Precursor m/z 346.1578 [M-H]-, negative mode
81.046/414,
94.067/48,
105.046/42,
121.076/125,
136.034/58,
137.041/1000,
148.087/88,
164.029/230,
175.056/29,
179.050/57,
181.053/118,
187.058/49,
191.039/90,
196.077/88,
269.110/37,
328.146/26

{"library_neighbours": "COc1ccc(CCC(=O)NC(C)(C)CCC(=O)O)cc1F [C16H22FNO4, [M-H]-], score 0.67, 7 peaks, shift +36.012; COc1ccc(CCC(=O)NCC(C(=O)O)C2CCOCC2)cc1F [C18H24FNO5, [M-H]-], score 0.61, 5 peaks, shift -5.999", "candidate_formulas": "C18H22FN3O3 (+1.6 ppm), C15H26ClF4NO (+3.4 ppm), C26H21N (-6.7 ppm), C16H22ClN7 (+7.4 ppm), C12H27ClFN3O5 (+7.9 ppm); 52 CHNOPSFCl formulas within 10 ppm", "formula": "C18H22FN3O3", "smiles": "COc1ccc(CCC(=O)NC2CC(O)C2n2cc(C)cn2)cc1F", "instrument": "Bruker timsTOF Pro 2", "collision_energy": "40 eV", "ccs": "181.9"}
